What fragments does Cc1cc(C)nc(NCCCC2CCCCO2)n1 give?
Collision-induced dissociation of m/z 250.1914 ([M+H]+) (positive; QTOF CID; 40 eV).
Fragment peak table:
mz | rel. int. | label
67.055 | 8 | C5H7+
71.050 | 6 | C4H7O+
79.055 | 4 | C6H7+
81.070 | 7 | C6H9+
85.065 | 3 | C5H9O+
94.065 | 3 | C6H8N+
107.061 | 17 | C6H7N2+
109.077 | 2 | C6H9N2+
109.102 | 4 | C8H13+
124.087 | 26 | C6H10N3+
127.112 | 3 | C8H15O+
136.087 | 100 | C7H10N3+
250.191 | 4 | C14H24N3O+
CCS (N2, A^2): 157.0
